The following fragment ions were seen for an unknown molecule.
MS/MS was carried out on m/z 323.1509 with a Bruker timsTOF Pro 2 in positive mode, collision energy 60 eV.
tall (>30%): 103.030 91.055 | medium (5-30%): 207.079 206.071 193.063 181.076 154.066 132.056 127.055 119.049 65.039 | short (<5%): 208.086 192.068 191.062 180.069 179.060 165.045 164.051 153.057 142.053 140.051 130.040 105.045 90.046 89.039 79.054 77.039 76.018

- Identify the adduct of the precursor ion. [M+H]+
- Which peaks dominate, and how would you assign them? 206.071 C13H8N3+; 181.076 C12H9N2+; 154.066 C11H8N+; 132.056 C7H6N3+; 119.049 C8H7O+; 103.030 C6H3N2+; 91.055 C7H7+; 77.039 C6H5+
- Ion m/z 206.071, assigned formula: C13H8N3+
- What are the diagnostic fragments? 91.055 = benzyl/tropylium; 77.039 = phenyl
- Assigned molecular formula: C18H18N4O2
- Degree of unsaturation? 12
- Structural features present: amide, aniline nitrogen, nitrile, benzene ring, pyridine, morpholine
- SMILES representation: N#Cc1ccc(NCc2cccc(C(=O)N3CCOCC3)c2)nc1
